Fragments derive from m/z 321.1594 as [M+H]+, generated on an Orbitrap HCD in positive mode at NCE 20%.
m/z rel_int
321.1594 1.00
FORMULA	C20H20N2O2
